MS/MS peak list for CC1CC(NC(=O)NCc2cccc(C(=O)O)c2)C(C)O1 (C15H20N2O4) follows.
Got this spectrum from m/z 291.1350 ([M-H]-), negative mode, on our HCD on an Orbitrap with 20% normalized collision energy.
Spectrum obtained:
peak_mz: [132.0448, 149.0716, 176.0345, 247.1439, 291.1349]
relInt: [9, 36, 14, 7, 100]
